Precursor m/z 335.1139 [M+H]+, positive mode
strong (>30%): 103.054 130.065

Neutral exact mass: 334.1066. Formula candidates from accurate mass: C18H14N4O3 (+0.1 ppm), C10H15F5N4O3 (+0.6 ppm), C11H19F4N2O3P (-1.0 ppm), C12H20Cl2N6O (-2.8 ppm), C15H21ClF2N2S (-4.7 ppm); 39 CHNOPSFCl formulas within 5 ppm. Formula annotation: C18H14N4O3. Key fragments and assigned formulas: 130.065 C9H8N+; 103.054 C8H7+. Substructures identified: imide, nitrile, urea, benzene ring. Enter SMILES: CC(NC(=O)Nc1ccc2c(c1)C(=O)NC2=O)c1ccc(C#N)cc1. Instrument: Orbitrap ID-X. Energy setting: NCE 60%.
